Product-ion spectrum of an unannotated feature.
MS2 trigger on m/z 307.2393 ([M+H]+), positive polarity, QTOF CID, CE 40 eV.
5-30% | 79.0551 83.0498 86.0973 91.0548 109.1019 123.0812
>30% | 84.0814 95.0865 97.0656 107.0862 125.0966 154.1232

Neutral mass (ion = [M+H]+): 307.2393 - 1.0073 = 306.2320 Da.
Got 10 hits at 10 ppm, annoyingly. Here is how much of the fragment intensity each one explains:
C18H30N2O2 +4.2 ppm, 90%
C23H30 -8.9 ppm, 34%
C11H27FN8O +9.3 ppm, 66%
The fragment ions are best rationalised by C18H30N2O2 (delta +4.2 ppm, RDBE 5).
Main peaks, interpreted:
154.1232 C9H16NO+, loss of C9H15NO
125.0966 C8H13O+, loss of C10H18N2O
97.0656 C6H9O+, loss of C12H22N2O
95.0865 C7H11+, loss of C11H20N2O2
84.0814 C5H10N+, loss of C13H21NO2
Which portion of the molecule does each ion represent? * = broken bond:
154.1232 *CNC1C2CCOC2C1(C)C
125.0966 *C1C2CCOC2C1(C)C
95.0865 *CC1=CCCCC1
It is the C18H30N2O2 compound drawn as CC1(C)C(NCC(=O)NCCC2=CCCCC2)C2CCOC21.
